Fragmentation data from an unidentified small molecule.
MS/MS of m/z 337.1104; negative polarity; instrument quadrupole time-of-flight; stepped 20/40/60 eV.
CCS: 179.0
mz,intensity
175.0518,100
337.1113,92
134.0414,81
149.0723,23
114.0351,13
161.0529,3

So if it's [M-H]-, the molecule itself is 337.1104 + 1.0073 = 338.1177 Da.
71 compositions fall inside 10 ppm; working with C18H15FN4O2 (-0.7 ppm; RDBE 13).
Fragment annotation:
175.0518 C9H7N2O2-, loss of C9H7FN2
161.0529 C9H6FN2-, loss of C9H8N2O2
149.0723 C8H9N2O-, loss of C10H5FN2O
114.0351 C8H4N-, loss of C10H10FN3O2
These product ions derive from Cc1ccc(C(N)=O)cc1NC(=O)c1cc(F)ccc1-n1cccn1, molecular formula C18H15FN4O2.
